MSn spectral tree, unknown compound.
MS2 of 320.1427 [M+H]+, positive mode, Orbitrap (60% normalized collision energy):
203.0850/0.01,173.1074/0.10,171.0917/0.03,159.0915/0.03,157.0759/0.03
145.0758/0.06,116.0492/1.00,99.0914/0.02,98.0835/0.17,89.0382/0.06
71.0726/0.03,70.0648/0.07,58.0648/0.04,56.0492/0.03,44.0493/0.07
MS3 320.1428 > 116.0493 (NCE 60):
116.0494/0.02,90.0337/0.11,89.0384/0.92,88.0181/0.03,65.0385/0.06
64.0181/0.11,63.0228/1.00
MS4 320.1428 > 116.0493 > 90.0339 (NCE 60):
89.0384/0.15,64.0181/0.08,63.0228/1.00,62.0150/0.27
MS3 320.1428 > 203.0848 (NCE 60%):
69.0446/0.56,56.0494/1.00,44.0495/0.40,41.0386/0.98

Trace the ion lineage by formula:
C16H22N3O2S+ -(C8H16N2O2S)-> C8H6N+ -(C2H2)-> C6H4N+
C16H22N3O2S+ -(C8H7N)-> C8H15N2O2S+
Question: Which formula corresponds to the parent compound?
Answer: C16H21N3O2S
Question: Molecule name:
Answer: 3-{[4-(cyclopropanesulfonyl)-1,4-diazepan-1-yl]methyl}benzonitrile
Question: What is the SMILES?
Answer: c1ccc(C#N)cc1CN1CCCN(S(=O)(=O)C2CC2)CC1
